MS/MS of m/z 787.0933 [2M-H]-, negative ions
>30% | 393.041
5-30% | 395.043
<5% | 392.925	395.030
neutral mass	394.0487
formula	C18H16Cl2N2O4
instrument	Bruker timsTOF Pro 2
collision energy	20 eV
ccs	265.0
